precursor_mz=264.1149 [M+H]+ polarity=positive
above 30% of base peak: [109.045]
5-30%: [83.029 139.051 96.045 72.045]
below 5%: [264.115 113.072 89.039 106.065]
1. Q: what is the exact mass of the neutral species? 263.1070
2. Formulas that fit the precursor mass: C8H17F4N3S (-1.2 ppm), C10H15F2N3O3 (-2.0 ppm), C13H14FN3O2 (+2.4 ppm), C12H19ClFNO2 (-4.6 ppm), C8H17N5O3S (+9.2 ppm); 15 CHNOPSFCl formulas within 10 ppm
3. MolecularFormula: C13H14FN3O2
4. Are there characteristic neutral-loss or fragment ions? 109.045 = fluorobenzyl
5. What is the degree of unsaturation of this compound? 8
6. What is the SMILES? Cc1cc(CNC(=O)NCc2ccc(F)cc2)on1
7. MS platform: Bruker timsTOF Pro 2
8. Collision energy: stepped 20/40/60 eV
9. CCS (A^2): 159.2
